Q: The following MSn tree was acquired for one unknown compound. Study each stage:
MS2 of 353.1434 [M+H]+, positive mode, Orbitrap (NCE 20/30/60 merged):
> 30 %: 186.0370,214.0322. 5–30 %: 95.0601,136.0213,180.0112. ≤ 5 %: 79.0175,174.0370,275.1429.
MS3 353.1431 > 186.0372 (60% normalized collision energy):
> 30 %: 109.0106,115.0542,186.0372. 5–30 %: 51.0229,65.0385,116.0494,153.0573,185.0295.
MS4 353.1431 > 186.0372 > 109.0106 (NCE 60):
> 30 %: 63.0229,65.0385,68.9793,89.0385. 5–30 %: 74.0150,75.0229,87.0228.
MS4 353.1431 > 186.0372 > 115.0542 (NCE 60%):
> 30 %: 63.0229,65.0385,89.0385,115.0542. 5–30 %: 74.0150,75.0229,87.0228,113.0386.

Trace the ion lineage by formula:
C19H21N4OS+ -(C8H13N3O)-> C11H8NS+
{"formula": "C19H20N4OS", "smiles": "Cc1[nH]ncc1CCCNCc1ccc(-c2nc3ccccc3s2)o1"}
